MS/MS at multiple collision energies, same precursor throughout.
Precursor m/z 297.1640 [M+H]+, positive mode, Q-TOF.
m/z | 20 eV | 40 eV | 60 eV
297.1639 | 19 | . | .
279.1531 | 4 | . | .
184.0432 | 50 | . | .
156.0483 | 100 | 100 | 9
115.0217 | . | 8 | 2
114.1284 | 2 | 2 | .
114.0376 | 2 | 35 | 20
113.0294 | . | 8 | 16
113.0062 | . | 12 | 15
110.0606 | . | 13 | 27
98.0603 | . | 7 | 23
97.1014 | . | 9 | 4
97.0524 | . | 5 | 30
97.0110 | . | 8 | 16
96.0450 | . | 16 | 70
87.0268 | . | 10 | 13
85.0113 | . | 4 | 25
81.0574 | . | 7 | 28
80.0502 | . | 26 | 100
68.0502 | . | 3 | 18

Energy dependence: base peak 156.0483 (C7H10NOS+) at low CE -> 80.0502 (C5H6N+) at high CE.
Exercise: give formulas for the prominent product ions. 184.0432 C8H10NO2S+, 156.0483 C7H10NOS+, 114.0376 C5H8NS+, 113.0294 C5H7NS+, 113.0062 C5H5OS+, 110.0606 C6H8NO+, 98.0603 C5H8NO+, 97.0524 C5H7NO+. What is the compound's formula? C15H24N2O2S. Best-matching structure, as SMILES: Cc1cc(CSC(C)C(=O)NCC2CCCCC2)no1. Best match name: N-(cyclohexylmethyl)-2-{[(5-methyl-1,2-oxazol-3-yl)methyl]sulfanyl}propanamide.
